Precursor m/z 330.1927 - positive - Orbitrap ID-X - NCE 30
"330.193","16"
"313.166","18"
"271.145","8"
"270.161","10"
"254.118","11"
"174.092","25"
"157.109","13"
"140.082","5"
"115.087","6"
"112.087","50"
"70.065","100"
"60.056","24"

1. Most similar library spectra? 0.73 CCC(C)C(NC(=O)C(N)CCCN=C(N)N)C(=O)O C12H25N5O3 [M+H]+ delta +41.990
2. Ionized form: [M+H]+
3. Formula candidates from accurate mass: C17H23N5O2 (+0.8 ppm), C15H28N3O3P (-4.3 ppm), C12H23F4N5O (+4.7 ppm); 14 CHNOPSFCl formulas within 5 ppm
4. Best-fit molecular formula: C17H23N5O2
5. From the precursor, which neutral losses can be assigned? H3N (ammonia) to 313.166
6. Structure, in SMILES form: COc1cc(NC(=O)C(N)CCCN=C(N)N)cc2ccccc12
7. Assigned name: H-Arg-4MbetaNA
